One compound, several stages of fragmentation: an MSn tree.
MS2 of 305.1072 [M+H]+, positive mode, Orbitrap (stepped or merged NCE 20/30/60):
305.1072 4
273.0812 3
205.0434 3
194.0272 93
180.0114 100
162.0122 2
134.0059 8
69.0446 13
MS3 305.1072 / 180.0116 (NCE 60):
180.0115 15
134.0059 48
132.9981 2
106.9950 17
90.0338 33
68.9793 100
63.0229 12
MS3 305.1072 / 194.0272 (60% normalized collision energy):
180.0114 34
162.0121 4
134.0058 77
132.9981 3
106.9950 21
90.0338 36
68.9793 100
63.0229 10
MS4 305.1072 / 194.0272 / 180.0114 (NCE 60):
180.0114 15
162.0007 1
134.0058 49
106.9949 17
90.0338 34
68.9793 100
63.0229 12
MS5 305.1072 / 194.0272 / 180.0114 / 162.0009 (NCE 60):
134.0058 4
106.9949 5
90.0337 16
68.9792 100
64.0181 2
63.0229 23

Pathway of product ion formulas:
C14H17N4O2S+, minus C6H11N3 gives C8H6NO2S+
C14H17N4O2S+, minus C5H9N3 gives C9H8NO2S+, minus CH2 gives C8H6NO2S+, minus H2O gives C8H4NOS+
1. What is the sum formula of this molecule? C14H16N4O2S
2. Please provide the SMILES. COC(=O)c1cc2cc(CNCCn3ccnc3)sc2[nH]1
